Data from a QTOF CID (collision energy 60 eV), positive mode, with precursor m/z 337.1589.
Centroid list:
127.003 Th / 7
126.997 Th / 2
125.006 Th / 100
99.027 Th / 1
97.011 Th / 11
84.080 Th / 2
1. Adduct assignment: [M+H]+
2. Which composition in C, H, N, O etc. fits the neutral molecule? C17H24N2O3S
3. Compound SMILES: Cc1ccc(C(=O)NC2CCN(C(=O)COCC3CC3)CC2)s1
